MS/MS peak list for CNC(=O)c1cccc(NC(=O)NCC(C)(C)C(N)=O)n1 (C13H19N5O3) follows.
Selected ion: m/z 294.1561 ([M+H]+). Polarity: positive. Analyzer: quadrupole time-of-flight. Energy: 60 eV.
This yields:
119.0241 <100> (C6H3N2O+); 91.0291 <75> (C5H3N2+);
93.0448 <24> (C5H5N2+); 160.0510 <18> (C8H6N3O+);
133.0399 <7> (C7H5N2O+); 100.0755 <4> (C5H10NO+);
72.0805 <4> (C4H10N+); 66.0338 <2> (C4H4N+)
Ion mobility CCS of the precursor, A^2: 169.0
